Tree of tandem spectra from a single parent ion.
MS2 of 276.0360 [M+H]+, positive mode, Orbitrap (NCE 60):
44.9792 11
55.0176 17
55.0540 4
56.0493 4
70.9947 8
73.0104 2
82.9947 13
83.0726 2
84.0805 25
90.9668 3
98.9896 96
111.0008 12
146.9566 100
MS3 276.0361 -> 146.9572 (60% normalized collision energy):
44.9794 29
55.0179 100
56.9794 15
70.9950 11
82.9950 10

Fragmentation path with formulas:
C10H14NO4S2+ -(C6H11NO2)-> C4H3O2S2+
{"formula": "C10H13NO4S2", "name": "1-(thiophene-2-sulfonyl)piperidine-2-carboxylic acid", "smiles": "O=C(O)C1CCCCN1S(=O)(=O)c1cccs1"}
